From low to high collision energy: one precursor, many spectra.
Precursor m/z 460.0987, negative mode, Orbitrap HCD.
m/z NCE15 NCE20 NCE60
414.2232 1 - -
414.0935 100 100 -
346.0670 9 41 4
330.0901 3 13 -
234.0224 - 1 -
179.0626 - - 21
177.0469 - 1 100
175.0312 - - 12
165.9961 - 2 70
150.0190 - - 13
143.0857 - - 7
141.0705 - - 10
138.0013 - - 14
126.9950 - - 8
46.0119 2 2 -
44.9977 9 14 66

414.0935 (C22H21ClNO3S-) dominates at low energy and 177.0469 (C11H10Cl-) at high energy.
{"adduct": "[M+HCOO]-", "formula": "C22H22ClNO3S", "smiles": "O=C(NCC(O)(c1ccsc1)c1ccco1)C1(c2ccc(Cl)cc2)CCCC1"}
